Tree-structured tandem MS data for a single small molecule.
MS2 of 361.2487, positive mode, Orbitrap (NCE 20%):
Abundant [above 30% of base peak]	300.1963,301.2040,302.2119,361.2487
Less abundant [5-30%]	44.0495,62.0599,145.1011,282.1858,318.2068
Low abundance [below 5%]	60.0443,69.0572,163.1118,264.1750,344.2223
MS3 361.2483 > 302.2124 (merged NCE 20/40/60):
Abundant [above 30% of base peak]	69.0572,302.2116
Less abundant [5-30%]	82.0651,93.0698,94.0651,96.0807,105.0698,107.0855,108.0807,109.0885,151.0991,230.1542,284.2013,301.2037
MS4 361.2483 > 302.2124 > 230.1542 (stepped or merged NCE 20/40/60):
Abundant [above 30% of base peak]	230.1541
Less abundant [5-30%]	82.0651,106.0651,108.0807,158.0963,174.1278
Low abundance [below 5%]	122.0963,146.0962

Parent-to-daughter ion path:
C21H33N2O3+ -(C2H5NO)-> C19H28NO2+ -(C4H8O)-> C15H20NO+
1. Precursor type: [M+H]+
2. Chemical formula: C21H32N2O3
3. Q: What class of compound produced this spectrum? Steroids and steroid derivatives / Androstane steroids
4. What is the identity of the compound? Istaroxime
5. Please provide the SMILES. CC12CCC3C(CC(=O)C4CC(=NOCCN)CCC43C)C1CCC2=O
